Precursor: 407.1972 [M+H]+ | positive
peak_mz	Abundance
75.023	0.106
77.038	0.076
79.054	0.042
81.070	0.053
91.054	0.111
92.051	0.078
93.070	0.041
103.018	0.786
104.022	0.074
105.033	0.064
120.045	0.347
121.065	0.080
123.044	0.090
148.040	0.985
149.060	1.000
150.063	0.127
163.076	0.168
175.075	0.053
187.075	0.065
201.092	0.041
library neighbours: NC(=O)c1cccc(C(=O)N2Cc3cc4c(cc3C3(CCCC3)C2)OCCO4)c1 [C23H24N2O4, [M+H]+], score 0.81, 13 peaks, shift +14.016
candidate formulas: C24H32ClFS (+0.5 ppm), C18H32Cl2N4O2 (-0.8 ppm), C24H26N2O4 (+1.6 ppm), C18H35N2O2PS2 (+5.3 ppm), C15H29F3N2O7 (-6.8 ppm); 116 CHNOPSFCl formulas within 10 ppm
formula: C24H26N2O4
fragments: 163.076 C10H11O2+; 149.060 C9H9O2+; 148.040 C8H6NO2+; 120.045 C7H6NO+; 103.018 C7H3O+
smiles: C1CCC2(C1)CN(C(=O)c1ccc(C(N)=O)cc1)C(C)c1cc3c(cc12)OCCO3
instrument: Bruker timsTOF Pro 2
collision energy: 60 eV
ccs: 203.4
